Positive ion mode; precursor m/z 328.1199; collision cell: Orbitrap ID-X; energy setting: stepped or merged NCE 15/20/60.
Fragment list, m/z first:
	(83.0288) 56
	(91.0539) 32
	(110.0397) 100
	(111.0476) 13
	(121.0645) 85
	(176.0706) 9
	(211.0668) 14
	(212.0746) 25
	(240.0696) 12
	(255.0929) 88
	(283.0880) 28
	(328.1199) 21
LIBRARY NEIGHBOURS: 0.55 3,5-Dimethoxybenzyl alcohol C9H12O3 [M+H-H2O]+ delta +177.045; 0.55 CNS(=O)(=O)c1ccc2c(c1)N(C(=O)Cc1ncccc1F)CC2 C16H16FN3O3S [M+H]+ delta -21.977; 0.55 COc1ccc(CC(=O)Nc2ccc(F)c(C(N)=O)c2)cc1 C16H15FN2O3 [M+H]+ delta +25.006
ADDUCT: [M+H]+
NEUTRAL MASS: 327.1132
CANDIDATE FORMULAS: C16H14FN5O2 (-1.6 ppm), C19H13N5O (+1.9 ppm), C8H16ClF2N9O (-2.5 ppm), C10H20Cl2FN7 (-4.6 ppm); 25 CHNOPSFCl formulas within 5 ppm
FORMULA: C16H14FN5O2
SMILES: COc1cccc(CNC(=O)c2nnn(-c3ccc(F)cc3)n2)c1
